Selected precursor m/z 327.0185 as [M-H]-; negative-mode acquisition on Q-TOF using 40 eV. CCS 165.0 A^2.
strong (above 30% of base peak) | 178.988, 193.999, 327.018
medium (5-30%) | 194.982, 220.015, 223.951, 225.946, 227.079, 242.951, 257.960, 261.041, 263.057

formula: C11H12ClF3N2O2S
fragments: 242.951 C7H3ClF3O2S-; 223.951 C7H3ClF2O2S-; 178.988 C7H3ClF3-
smiles: O=S(=O)(NC1CCNC1)c1ccc(Cl)c(C(F)(F)F)c1
